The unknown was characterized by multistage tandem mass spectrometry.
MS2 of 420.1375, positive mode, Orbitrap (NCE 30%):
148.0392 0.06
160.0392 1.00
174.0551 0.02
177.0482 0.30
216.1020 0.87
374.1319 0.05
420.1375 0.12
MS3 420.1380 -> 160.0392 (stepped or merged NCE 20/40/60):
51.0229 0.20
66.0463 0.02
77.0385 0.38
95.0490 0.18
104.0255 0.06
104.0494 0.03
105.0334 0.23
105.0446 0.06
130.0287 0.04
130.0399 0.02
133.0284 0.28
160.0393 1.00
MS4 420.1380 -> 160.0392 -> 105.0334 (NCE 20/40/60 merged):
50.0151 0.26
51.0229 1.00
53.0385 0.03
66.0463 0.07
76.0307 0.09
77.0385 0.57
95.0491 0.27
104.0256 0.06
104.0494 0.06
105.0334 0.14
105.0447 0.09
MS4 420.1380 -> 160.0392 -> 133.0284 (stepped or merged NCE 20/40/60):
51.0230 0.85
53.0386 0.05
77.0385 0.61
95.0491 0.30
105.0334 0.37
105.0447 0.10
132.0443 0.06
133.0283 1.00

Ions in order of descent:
C23H22N3O3S+ -(C14H16N2OS)-> C9H6NO2+ -(C2HNO)-> C7H5O+
C23H22N3O3S+ -(C14H16N2OS)-> C9H6NO2+ -(CHN)-> C8H5O2+
{"adduct": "[M+H]+", "formula": "C23H21N3O3S", "smiles": "CC(C)CC(C(=O)Nc1nc(-c2ccccc2)cs1)N1C(=O)c2ccccc2C1=O", "name": "2-(1,3-dioxo-1,3-dihydro-2H-isoindol-2-yl)-4-methyl-N-(4-phenyl-1,3-thiazol-2-yl)pentanamide"}
